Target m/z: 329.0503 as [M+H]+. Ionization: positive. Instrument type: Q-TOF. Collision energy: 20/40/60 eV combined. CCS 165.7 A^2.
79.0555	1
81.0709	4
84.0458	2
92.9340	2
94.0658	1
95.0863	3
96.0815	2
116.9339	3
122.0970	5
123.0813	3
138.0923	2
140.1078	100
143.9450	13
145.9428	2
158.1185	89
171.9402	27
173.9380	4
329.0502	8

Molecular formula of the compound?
C13H17BrN2O3
Precursor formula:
C13H18BrN2O3+
Key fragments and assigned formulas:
171.9402 C5H3BrNO+; 158.1185 C8H16NO2+; 143.9450 C4H3BrN+; 140.1078 C8H14NO+; 122.0970 C8H12N+
Propose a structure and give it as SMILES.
O=C(O)CCC1CCCCN1C(=O)c1cc(Br)c[nH]1
Which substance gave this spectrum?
3-[1-(4-bromo-1H-pyrrole-2-carbonyl)piperidin-2-yl]propanoic acid
